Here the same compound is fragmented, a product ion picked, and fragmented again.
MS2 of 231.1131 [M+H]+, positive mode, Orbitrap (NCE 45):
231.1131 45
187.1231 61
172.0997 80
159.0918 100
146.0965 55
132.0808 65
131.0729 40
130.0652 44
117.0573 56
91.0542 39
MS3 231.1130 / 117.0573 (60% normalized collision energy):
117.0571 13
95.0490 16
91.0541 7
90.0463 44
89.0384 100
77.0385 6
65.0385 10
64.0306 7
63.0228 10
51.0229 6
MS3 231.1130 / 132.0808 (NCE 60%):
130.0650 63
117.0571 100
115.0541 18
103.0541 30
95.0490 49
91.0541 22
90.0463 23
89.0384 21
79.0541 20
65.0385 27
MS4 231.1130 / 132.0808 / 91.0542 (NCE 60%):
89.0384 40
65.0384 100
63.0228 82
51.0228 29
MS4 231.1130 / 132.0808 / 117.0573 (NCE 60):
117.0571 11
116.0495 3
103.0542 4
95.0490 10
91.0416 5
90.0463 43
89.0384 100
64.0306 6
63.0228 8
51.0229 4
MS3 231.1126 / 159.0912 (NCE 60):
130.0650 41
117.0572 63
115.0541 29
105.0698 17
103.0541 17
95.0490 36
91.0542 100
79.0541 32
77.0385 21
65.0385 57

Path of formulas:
C13H15N2O2+, minus C3H4O2 gives C10H11N2+
- Proposed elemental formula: C13H14N2O2
- SMILES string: CCc1c(C(=O)O)cnn1-c1ccc(C)cc1
